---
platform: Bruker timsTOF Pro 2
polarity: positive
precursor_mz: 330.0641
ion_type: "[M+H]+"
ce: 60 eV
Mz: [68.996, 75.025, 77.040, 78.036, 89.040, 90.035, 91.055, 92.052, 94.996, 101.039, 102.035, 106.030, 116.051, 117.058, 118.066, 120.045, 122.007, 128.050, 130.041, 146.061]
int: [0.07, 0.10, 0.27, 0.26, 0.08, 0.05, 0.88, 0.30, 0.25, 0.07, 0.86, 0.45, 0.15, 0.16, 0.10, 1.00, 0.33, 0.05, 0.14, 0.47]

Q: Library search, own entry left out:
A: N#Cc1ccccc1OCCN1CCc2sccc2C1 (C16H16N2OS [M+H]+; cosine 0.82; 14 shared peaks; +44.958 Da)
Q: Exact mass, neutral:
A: 329.0558
Q: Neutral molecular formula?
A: C12H10F3N5OS
Q: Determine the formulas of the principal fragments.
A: 146.061 C9H8NO+; 120.045 C7H6NO+; 118.066 C8H8N+; 68.996 CF3+
Q: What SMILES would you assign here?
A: N#Cc1ccccc1OCCSc1nnnn1CC(F)(F)F
